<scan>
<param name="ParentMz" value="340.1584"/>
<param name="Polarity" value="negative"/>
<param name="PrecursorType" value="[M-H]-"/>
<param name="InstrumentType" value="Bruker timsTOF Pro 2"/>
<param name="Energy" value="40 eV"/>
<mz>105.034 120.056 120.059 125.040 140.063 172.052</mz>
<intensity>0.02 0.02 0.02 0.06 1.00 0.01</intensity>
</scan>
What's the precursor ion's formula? C18H19FN5O-. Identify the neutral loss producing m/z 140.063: C12H12N2O. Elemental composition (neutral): C18H20FN5O. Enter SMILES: CCc1ncnc(NC2CC(=O)N(C3CC3)C2c2cccnc2)c1F.
